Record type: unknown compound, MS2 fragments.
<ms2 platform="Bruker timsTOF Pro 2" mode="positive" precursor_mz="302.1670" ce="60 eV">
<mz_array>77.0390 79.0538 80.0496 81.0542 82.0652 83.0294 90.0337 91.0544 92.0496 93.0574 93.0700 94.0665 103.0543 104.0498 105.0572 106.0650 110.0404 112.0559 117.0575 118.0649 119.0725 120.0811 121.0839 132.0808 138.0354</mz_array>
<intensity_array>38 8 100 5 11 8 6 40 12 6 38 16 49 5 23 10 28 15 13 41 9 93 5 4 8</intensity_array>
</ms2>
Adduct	[M+H]+
Neutral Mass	301.1590
Precursor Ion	C17H21FN3O+
Fragments	120.0811 C8H10N+, 103.0543 C8H7+, 80.0496 C5H6N+
Diagnostic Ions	77.0390 = phenyl
Formula	C17H20FN3O
Rdbe	9
Groups	amide; tertiary amine; benzene ring; pyrrolidine; aryl fluoride
Smiles	C(CN1CCCC1c1ccc[nH]1)C(=O)Nc1ccccc1F
